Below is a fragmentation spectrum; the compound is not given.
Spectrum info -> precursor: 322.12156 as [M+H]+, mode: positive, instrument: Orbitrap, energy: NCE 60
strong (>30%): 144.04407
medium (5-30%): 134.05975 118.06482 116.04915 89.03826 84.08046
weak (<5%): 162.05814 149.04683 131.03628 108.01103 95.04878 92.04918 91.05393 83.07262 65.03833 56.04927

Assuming [M+H]+, subtracting the adduct gives 322.12156 - 1.0073 = 321.1143 Da for the neutral.
Formula: C15H19N3O3S, -1.3 ppm, RDBE 8 (one of 28 candidates at 5 ppm).
Going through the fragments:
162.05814 C6H12NO2S+, loss of C9H8N2O
144.04407 C9H6NO+, loss of C6H14N2O2S
118.06482 C8H8N+, loss of C7H12N2O3S
116.04915 C8H6N+, loss of C7H14N2O3S
84.08046 C5H10N+, loss of C10H10N2O3S; tetrahydropyridinium (piperidine type)
Conclusion: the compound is CS(=O)(=O)N1CCCC(NC(=O)c2cc3ccccc3[nH]2)C1, formula C15H19N3O3S.
